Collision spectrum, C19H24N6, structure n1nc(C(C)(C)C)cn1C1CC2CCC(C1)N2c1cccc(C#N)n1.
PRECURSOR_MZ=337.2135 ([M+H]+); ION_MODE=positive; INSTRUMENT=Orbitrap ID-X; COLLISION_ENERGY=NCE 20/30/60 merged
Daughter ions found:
(65.038,0.02) = C5H5+
(67.054,0.33) = C5H7+
(91.054,0.09) = C7H7+
(93.070,0.22) = C7H9+
(95.049,0.03)
(120.055,0.17) = C6H6N3+
(132.055,0.09) = C7H6N3+
(158.071,0.04) = C9H8N3+
(170.071,0.05) = C10H8N3+
(184.087,0.03) = C11H10N3+
(212.118,1.00) = C13H14N3+
(309.208,0.03)
(337.214,0.21) = C19H25N6+
